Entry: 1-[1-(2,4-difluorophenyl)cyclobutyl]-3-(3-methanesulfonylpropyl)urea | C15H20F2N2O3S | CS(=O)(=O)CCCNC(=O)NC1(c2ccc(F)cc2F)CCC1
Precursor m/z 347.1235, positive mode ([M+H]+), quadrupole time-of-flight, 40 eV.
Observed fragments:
High, above 30% of base peak:
121.032 [C4H9O2S+] 127.036 [C7H5F2+] 139.036 [C8H5F2+] 167.067 [C10H9F2+]
Mid, 5-30%:
138.059 [C4H12NO2S+] 147.061 165.052 [C10H7F2+]
Low, below 5%:
152.044 [C9H6F2+] 164.038 [C5H10NO3S+]
CCS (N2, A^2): 173.7
